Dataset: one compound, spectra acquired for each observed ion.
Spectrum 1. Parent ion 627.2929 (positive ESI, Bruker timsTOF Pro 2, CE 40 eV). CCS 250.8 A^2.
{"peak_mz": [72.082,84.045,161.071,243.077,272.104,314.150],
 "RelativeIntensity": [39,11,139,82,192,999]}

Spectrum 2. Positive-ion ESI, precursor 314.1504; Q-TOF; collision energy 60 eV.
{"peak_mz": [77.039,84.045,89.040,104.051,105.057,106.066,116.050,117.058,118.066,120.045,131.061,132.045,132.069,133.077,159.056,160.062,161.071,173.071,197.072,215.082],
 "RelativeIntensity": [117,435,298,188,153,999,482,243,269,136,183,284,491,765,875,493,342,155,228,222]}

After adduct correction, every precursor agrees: 313.1428 from 627.2929 as [2M+H]+, 313.1431 from 314.1504 as [M+H]+.
Empirical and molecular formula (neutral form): C17H19N3O3. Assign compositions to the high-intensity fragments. from the [2M+H]+ precursor, 314.150 C17H20N3O3+, 272.104 C14H14N3O3+, 243.077 C13H11N2O3+, 161.071 C9H9N2O+, 72.082 C4H10N+. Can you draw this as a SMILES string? CC(C)N1CC(C(=O)Nc2ccc(-c3cnco3)cc2)CC1=O.
